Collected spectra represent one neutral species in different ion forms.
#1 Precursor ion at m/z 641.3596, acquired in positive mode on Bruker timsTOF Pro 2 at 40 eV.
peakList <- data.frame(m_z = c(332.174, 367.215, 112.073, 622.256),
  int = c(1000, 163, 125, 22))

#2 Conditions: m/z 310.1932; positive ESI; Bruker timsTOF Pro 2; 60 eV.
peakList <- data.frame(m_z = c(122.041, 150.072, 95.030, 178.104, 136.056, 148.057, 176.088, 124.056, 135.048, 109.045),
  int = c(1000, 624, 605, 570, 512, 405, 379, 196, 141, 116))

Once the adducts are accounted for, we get 309.1852 from 641.3596 as [2M+Na]+; 309.1859 from 310.1932 as [M+H]+.
{"formula": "C16H24FN3O2", "fragments": "from the [M+H]+ precursor, 178.104 C11H13FN+; 150.072 C9H9FN+; 136.056 C8H7FN+; 122.041 C7H5FN+; 95.030 C6H4F+", "smiles": "CCC(CO)NC(=O)NC1CCCN(c2cccc(F)c2)C1"}
